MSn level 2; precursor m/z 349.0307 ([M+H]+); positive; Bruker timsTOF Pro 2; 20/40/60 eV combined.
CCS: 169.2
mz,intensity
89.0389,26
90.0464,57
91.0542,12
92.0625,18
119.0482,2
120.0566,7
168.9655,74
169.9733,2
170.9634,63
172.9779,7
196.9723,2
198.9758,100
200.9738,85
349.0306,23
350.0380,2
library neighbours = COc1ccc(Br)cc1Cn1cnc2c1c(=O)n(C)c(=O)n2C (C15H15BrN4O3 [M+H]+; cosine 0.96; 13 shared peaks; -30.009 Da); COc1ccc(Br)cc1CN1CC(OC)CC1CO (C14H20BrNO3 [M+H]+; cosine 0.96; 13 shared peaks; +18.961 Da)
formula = C14H13BrN4O2
precursor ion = C14H14BrN4O2+
diagnostic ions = 91.0542 = benzyl/tropylium
name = 5-[(5-bromo-2-methoxyphenyl)methyl]-1-methyl-1H,4H,5H-pyrazolo[3,4-d]pyrimidin-4-one
smiles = COc1ccc(Br)cc1Cn1cnc2c(cnn2C)c1=O
